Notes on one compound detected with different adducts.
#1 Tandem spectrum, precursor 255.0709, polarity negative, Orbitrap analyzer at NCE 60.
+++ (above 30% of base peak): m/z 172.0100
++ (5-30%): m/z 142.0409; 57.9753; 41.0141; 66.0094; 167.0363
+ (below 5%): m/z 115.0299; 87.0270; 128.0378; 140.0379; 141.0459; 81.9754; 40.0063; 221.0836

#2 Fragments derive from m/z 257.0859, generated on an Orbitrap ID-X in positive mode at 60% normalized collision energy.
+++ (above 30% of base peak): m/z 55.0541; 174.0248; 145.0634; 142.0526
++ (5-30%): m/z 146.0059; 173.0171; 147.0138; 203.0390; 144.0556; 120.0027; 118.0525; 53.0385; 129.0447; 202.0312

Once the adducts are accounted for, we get 256.0782 from 255.0709 as [M-H]-; 256.0786 from 257.0859 as [M+H]+.
FORMULA: C13H12N4S
FRAGMENTS: from the [M+H]+ precursor, 203.0390 C9H7N4S+, 202.0312 C9H6N4S+, 55.0541 C4H7+, 53.0385 C4H5+
NAME: Rbin-1
SMILES: [nH]1c2ccccc2c2nnc(SCC(=C)C)nc12
